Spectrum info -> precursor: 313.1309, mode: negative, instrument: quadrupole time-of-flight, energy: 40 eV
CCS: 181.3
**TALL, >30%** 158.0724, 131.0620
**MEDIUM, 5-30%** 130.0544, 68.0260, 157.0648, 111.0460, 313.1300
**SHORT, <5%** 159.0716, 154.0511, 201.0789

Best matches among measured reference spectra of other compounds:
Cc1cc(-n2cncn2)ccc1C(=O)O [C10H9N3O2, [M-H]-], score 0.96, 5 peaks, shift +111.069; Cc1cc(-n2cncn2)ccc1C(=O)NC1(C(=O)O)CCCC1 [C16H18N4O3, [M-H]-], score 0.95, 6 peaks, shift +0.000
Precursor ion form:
[M-H]-
What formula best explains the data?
C16H18N4O3
Exercise: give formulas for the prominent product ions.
158.0724 C9H8N3-, 157.0648 C11H9O-, 111.0460 C6H7O2-, 68.0260 C2H2N3-
Structure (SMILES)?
Cc1cc(-n2cncn2)ccc1C(=O)NC1CCC(C(=O)O)C1
Which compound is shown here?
(1S,3R)-3-[2-methyl-4-(1H-1,2,4-triazol-1-yl)benzamido]cyclopentane-1-carboxylic acid
